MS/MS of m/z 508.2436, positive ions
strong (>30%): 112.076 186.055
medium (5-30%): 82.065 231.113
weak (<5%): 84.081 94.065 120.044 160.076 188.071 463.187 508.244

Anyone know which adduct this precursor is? [M+H]+. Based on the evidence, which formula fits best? C29H29N7O2. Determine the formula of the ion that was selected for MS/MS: C29H30N7O2+. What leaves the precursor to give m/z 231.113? C16H15N5. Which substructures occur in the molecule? amide; tertiary amine; aniline nitrogen; benzene ring; pyridine; pyrimidine. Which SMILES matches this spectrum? Cc1cc(NC(=O)c2cccc(NC(=O)C=CCN(C)C)c2)ccc1Nc1nccc(-c2cccnc2)n1. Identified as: JNK-IN-8. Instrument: Orbitrap ID-X. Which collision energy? NCE 30%.
